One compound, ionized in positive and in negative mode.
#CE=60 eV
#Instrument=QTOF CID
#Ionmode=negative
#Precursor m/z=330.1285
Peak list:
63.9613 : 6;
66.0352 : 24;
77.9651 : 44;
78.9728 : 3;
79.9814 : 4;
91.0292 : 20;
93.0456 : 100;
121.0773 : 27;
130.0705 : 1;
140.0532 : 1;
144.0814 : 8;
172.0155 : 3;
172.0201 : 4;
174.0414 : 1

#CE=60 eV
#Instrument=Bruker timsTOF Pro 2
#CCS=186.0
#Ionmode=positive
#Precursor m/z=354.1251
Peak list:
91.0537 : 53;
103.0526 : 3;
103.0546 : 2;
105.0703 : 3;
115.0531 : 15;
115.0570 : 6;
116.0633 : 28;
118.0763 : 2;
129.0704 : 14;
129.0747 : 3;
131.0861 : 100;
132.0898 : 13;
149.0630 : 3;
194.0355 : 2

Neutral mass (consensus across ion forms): 331.1358 from 330.1285 as [M-H]-, 331.1359 from 354.1251 as [M+Na]+
formula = C17H21N3O2S
fragments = from the [M+Na]+ precursor, 131.0861 C10H11+; 116.0633 C9H8+; 115.0531 C9H7+; 91.0537 C7H7+
smiles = Cc1ccc2c(c1)CCC2NS(=O)(=O)c1cnn(C2CCC2)c1
